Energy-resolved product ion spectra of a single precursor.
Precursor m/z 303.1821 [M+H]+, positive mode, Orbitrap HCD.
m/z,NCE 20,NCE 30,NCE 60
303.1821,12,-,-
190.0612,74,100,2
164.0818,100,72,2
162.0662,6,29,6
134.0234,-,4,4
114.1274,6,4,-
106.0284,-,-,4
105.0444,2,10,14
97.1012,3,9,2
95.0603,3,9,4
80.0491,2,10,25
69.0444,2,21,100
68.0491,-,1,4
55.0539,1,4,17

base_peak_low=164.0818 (C8H10N3O+); base_peak_high=69.0444 (C3H5N2+)
FORMULA	C16H22N4O2
SMILES	C1CCCCC(NC(=O)c2cccn2Cc2noc(C)n2)C1
